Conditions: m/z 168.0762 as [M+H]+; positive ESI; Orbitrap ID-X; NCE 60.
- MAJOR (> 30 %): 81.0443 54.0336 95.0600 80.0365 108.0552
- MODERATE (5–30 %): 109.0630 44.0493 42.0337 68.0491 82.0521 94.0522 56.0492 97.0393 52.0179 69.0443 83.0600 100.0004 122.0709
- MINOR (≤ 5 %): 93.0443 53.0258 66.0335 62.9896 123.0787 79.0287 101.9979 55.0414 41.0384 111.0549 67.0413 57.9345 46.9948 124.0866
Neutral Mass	167.0695
Precursor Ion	C7H10N3O2+
Formula	C7H9N3O2
Groups	carboxylic acid, aniline nitrogen
Smiles	CN(CC(=O)O)c1cnccn1
Name	2-[methyl(pyrazin-2-yl)amino]acetic acid
